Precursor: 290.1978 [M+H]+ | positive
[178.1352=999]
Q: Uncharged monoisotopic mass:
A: 289.1903
Q: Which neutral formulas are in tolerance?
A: C15H23N5O (+0.9 ppm), C15H31NS2 (+2.5 ppm), C12H24FN5O2 (-3.0 ppm), C10H23F4N5 (+5.4 ppm), C14H27NO5 (+5.5 ppm); 7 CHNOPSFCl formulas within 10 ppm
Q: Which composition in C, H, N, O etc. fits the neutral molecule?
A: C15H23N5O
Q: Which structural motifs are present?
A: tertiary amine; pyrazole
Q: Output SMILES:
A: CC(C)c1noc(C(C)N2CCCc3c(cnn3C)C2)n1
Q: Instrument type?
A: Bruker timsTOF Pro 2
Q: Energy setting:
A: 20 eV
Q: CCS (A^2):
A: 247.6
